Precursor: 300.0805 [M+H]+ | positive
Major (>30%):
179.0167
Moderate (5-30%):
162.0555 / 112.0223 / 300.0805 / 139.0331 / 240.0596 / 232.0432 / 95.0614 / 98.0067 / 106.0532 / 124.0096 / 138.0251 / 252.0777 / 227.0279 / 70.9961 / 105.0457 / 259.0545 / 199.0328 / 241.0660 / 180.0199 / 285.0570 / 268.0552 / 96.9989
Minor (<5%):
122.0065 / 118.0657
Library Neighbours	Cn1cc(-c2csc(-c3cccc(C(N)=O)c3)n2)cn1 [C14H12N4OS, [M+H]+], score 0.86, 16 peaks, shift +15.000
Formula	C15H13N3O2S
Groups	ester; methoxy; benzene ring; pyrazole; thiazole
Smiles	COC(=O)c1cccc(-c2nc(-c3cnn(C)c3)cs2)c1
Instrument	Bruker timsTOF Pro 2
Collision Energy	40 eV
Ccs	172.4
